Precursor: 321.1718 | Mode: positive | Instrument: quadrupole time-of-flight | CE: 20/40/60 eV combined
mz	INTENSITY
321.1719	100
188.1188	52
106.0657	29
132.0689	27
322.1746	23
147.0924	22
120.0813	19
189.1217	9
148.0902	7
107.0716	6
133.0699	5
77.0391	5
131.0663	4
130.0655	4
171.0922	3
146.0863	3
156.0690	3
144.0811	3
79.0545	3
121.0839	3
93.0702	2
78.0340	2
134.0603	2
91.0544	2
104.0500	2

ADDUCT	[M+H]+
FORMULA	C19H20N4O
FRAGMENTS	188.1188 C11H14N3+, 132.0689 C8H8N2+, 106.0657 C7H8N+
SMILES	Cc1ccc(-n2nc(C)cc2NC(=O)CCc2ccncc2)cc1
NAME	N-[3-methyl-1-(4-methylphenyl)-1H-pyrazol-5-yl]-3-(pyridin-4-yl)propanamide
